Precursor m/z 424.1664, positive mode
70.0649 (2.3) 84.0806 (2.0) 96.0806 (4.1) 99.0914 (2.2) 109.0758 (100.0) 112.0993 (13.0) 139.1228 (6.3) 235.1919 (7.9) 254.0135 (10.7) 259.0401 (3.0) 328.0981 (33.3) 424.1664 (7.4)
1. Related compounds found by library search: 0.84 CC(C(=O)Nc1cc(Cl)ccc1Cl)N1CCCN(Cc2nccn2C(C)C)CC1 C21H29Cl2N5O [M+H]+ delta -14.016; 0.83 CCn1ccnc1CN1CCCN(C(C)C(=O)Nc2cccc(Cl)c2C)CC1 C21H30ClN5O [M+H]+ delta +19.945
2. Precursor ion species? [M+H]+
3. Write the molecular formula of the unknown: C20H27Cl2N5O
4. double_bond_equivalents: 9
5. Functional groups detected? amide, tertiary amine, benzene ring, imidazole, aryl chloride
6. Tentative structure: CCn1ccnc1CN1CCCN(C(C)C(=O)Nc2cccc(Cl)c2Cl)CC1
7. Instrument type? Orbitrap ID-X
8. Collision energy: NCE 30
